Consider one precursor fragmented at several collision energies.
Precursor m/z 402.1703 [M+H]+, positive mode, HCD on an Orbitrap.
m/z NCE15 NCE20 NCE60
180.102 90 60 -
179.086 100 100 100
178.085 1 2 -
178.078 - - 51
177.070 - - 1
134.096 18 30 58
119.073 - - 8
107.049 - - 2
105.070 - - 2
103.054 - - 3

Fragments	180.102 C10H14NO2+, 179.086 C14H11+, 178.078 C14H10+, 134.096 C9H12N+
Formula	C25H23NO4
Class	Organic acids and derivatives > Carboxylic acids and derivatives > Amino acids, peptides, and analogues
Smiles	C(=O)(O)C(Cc1ccccc1)N(C)C(=O)OCC1c2ccccc2-c2ccccc21
